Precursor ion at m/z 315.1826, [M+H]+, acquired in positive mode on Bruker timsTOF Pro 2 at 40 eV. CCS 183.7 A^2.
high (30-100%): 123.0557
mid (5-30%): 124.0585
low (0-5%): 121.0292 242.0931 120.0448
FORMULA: C17H22N4O2
SMILES: c1cc(C(=O)N(CC)CC)ccc1NC(=O)c1cnn(C)c1C
